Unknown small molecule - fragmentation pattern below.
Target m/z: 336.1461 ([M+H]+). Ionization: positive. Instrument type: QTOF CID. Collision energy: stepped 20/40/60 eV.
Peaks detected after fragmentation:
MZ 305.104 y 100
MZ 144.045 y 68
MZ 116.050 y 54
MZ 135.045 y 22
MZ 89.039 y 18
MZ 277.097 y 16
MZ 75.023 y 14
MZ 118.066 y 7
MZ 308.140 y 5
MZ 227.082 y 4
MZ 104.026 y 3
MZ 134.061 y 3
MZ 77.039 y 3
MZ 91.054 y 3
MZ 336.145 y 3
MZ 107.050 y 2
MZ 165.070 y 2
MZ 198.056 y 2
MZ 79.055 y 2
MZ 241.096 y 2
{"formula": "C18H17N5O2", "groups": "amide, benzene ring", "smiles": "CNC(=O)c1ccc(NC(=O)c2cccc(-n3ccnn3)c2)c(C)c1"}
